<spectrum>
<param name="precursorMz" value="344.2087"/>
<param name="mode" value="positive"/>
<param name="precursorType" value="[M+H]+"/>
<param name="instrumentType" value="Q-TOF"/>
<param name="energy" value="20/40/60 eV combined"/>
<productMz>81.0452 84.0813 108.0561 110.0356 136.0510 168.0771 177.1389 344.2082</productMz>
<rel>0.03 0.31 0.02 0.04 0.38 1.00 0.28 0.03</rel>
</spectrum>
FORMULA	C18H25N5O2
GROUPS	methoxy; aniline nitrogen; urea; benzene ring; piperidine; pyrazole
SMILES	C1(Nc2ccccc2)CCCN(C(=O)Nc2ccn(CCOC)n2)C1
